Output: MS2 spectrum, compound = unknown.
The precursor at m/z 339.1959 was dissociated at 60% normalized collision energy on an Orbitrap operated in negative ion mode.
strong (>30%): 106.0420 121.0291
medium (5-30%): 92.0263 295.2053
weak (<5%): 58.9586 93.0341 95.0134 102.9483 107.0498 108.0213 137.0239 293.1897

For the [M-H]- case the neutral comes to 339.1959 + 1.0073 = 340.2032 Da.
Filtering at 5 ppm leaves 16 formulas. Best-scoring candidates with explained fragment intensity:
C12H26F2N6O3 -0.8 ppm, 67%
C16H29N4O2P +1.1 ppm, 95%
C22H28O3 -2.0 ppm, 97%
C13H30FN4O3P -2.3 ppm, 67%
C15H25FN6O2 +2.6 ppm, 91%
Rather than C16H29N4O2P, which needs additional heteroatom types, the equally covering C22H28O3 is selected (-2.0 ppm, RDBE 9).
Assigned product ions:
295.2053 C21H27O-, loss of carbon dioxide (CO2)
121.0291 C7H5O2-, loss of C15H22O
108.0213 C6H4O2-, loss of C16H23O
106.0420 C7H6O-, loss of C15H21O2
92.0263 C6H4O-, loss of C16H23O2
What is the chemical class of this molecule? Phenylpropanoids and polyketides / Stilbenes
Verdict: CCCCCCCc1ccc(CCc2cccc(O)c2C(=O)O)cc1 (formula C22H28O3).
